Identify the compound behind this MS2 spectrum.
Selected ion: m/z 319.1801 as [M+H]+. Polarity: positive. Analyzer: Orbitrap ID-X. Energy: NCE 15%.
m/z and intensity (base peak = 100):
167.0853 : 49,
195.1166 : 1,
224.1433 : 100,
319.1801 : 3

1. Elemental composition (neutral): C21H22N2O
2. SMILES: CC(CNCc1ccc(-c2ccccc2)cc1)Oc1ccccn1
